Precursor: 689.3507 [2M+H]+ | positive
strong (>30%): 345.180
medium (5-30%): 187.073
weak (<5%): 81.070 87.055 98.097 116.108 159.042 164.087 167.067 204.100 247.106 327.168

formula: C17H23F3N2O2
groups: alcohol, urea, benzene ring, trifluoromethyl
smiles: C1CC(NC(=O)NC(C)Cc2ccc(C(F)(F)F)cc2)CCC1O
instrument: Bruker timsTOF Pro 2
collision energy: 20/40/60 eV combined
ccs: 255.3
